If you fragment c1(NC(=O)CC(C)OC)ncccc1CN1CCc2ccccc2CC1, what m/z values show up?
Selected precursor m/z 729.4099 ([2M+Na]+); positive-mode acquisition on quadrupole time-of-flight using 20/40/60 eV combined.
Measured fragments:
strong (>30%): 229.0953 [C11H14N2NaO2+] 376.2000 [C21H27N3NaO2+]
weak (<5%): 344.1733 [C20H23N3NaO+] 729.4104
